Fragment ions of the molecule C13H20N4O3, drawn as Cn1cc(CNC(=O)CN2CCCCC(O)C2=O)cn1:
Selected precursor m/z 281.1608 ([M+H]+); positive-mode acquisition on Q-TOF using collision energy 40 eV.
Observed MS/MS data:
strong (>30%): 95.061 114.092
medium (5-30%): 85.066 142.087
weak (<5%): 170.082
CCS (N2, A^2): 163.5
